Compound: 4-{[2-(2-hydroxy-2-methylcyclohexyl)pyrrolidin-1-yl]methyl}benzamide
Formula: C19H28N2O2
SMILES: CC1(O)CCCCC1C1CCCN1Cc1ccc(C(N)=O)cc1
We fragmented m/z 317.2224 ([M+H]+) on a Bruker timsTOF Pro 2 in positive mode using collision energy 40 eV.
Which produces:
106.066:31[C7H8N+] 134.061:100[C8H8NO+] 203.118:45[C12H15N2O+]
Ion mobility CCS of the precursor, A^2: 180.1
